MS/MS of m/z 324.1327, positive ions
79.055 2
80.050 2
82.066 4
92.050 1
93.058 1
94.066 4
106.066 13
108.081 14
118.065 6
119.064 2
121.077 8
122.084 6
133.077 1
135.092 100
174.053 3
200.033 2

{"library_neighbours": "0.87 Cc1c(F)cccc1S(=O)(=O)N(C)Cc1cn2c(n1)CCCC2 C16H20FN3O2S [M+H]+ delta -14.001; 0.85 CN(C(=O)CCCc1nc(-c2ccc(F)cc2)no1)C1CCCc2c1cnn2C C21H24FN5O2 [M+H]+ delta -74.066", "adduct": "[M+H]+", "neutral_mass": "323.1245", "formula": "C16H16F3N3O", "precursor_ion": "C16H17F3N3O+", "smiles": "C1CN(CC(=O)Nc2ccc(C(F)(F)F)cc2)Cc2cccn21", "name": "2-{1H,2H,3H,4H-pyrrolo[1,2-a]pyrazin-2-yl}-N-[4-(trifluoromethyl)phenyl]acetamide", "instrument": "Bruker timsTOF Pro 2", "collision_energy": "40 eV"}
